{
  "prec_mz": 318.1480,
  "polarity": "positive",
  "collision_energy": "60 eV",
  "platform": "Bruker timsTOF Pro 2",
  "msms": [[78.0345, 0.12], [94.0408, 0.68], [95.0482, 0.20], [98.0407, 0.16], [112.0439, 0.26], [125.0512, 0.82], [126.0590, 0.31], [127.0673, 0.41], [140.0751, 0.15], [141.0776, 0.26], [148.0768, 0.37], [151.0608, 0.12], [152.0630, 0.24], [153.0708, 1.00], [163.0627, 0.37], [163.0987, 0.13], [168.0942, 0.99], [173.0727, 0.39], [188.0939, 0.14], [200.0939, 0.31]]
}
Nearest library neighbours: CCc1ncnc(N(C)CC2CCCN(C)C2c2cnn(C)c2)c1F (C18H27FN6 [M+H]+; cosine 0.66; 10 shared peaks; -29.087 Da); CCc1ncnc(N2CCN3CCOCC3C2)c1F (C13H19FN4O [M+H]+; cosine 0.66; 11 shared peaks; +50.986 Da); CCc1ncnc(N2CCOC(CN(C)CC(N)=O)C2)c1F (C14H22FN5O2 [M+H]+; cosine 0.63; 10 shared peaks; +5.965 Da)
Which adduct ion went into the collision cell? [M+H]+
Write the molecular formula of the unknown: C14H16FN7O
Write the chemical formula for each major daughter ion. 168.0942 C8H11FN3+, 163.0627 C7H7N4O+, 152.0630 C7H7FN3+, 151.0608 C6H7N4O+, 127.0673 C6H8FN2+, 126.0590 C6H7FN2+, 125.0512 C6H6FN2+, 112.0439 C5H5FN2+
What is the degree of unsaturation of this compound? 10
Which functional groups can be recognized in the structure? pyrimidine, aryl fluoride
What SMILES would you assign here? CCc1ncnc(N(C)Cc2nnc3c(=O)n(C)ccn23)c1F
